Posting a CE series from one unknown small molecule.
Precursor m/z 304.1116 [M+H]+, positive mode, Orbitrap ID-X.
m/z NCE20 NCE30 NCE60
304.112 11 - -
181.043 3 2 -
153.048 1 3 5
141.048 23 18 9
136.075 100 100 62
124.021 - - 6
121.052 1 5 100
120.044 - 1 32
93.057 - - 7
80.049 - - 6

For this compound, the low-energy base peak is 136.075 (C8H10NO+) and the high-energy base peak is 121.052 (C7H7NO+).
FORMULA: C15H17N3O2S
SMILES: COc1ccccc1NCC(=O)NN=Cc1sccc1C
